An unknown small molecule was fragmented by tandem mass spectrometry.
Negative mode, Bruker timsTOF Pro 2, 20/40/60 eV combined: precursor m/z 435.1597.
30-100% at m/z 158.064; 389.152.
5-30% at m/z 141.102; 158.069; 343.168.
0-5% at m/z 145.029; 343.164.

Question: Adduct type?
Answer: [M+HCOO]-
Question: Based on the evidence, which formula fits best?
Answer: C20H26N2O4S
Question: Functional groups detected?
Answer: amide, thioether, benzene ring
Question: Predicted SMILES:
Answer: CC(C)(C)NC(=O)C1CSCN1C(=O)C1CC1c1ccc2c(c1)OCCO2
